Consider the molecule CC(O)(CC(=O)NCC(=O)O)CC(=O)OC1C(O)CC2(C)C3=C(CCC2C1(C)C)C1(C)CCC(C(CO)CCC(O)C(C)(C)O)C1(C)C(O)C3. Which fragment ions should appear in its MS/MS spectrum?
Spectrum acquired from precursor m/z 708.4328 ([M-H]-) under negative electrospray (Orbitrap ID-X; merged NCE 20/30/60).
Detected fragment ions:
strong (>30%): 74.024 [C2H4NO2-] 138.056 [C7H8NO2-] 158.046 [C6H8NO4-] 182.046 [C8H8NO4-] 200.056 [C8H10NO5-]
medium (5-30%): 116.035 [C4H6NO3-]
weak (<5%): 100.004 [C3H2NO3-] 123.032 [C6H5NO2-]
